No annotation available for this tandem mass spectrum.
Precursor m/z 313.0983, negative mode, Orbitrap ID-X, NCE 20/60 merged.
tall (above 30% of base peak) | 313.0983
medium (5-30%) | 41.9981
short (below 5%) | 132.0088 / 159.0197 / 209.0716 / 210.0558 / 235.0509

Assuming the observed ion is [M-H]-, M is 313.0983 + 1.0073 = 314.1056 Da.
At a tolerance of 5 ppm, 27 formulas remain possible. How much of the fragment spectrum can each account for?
C20H14N2O2 +0.2 ppm, 100%
C11H16FN6O2P -0.2 ppm, 100%
C10H12F2N8O2 +1.4 ppm, 100%
C12H18N4O4S +2.2 ppm, 100%
C17H15FN2O3 -3.5 ppm, 100%
Tied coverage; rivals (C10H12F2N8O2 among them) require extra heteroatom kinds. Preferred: C20H14N2O2, +0.2 ppm, RDBE 15.
Here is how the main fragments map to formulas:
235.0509 C14H7N2O2-, loss of benzene (C6H6)
41.9981 CNO-, loss of C19H13NO; cyanate
Confirmed: O=C(Nc1ccc2nc(-c3ccccc3)oc2c1)c1ccccc1 (C20H14N2O2).
